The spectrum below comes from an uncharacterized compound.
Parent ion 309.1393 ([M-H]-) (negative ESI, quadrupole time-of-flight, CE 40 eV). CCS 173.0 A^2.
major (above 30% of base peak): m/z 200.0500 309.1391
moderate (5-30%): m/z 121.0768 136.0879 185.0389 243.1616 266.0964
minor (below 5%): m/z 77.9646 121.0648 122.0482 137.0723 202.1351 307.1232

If [M-H]- is correct, the neutral compound is 309.1393 + 1.0073 = 310.1466 Da.
With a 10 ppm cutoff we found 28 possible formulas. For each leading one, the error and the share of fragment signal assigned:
C12H16F2N8 -0.1 ppm, 89%
C14H22N4O2S +0.7 ppm, 97%
C11H23FN4O3S -2.9 ppm, 88%
The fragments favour C14H22N4O2S (+0.7 ppm; RDBE 6).
How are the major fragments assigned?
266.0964 C12H16N3O2S-, loss of C2H5N
200.0500 C7H10N3O2S-, loss of C7H11N
185.0389 C7H9N2O2S-, loss of C7H12N2
121.0768 C7H9N2-, loss of C7H12N2O2S
77.9646 NO2S-, loss of C14H21N3
Matched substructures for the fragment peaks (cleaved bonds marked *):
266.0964 *C1CCCC1(*)NS(=O)(=O)c1cc(C2CC2)nn1C
200.0500 *NS(=O)(=O)c1cc(C2CC2)nn1C
185.0389 *S(=O)(=O)c1cc(C2CC2)nn1C
121.0768 *c1cc(C2CC2)nn1C
Verdict: Cn1nc(C2CC2)cc1S(=O)(=O)NC12CCCC1CNC2 (formula C14H22N4O2S).
